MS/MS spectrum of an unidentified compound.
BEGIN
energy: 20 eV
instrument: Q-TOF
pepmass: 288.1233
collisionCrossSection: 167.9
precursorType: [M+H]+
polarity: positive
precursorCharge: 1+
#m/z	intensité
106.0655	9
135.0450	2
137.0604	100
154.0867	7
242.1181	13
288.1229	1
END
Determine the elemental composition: C16H17NO4. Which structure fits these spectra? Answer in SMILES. CCc1oc(C(=O)NC(C(=O)O)c2ccccc2)cc1C.
